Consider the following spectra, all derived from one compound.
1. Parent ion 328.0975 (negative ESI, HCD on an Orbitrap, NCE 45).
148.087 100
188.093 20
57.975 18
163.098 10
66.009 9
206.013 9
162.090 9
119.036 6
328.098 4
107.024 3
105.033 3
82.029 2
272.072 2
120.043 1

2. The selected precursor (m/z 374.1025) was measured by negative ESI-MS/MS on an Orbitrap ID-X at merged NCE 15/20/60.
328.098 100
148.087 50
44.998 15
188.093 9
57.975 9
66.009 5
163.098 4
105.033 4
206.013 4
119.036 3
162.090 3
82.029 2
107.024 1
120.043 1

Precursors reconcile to 329.1048 from 328.0975 as [M-H]-; 329.1043 from 374.1025 as [M+HCOO]-.
{"formula": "C14H15N7OS", "fragments": "from the [M+HCOO]- precursor, 206.013 C7H4N5OS-", "smiles": "Cc1cc(-c2nn3c(-c4cc(CC(C)C)[nH]n4)nnc3s2)no1"}
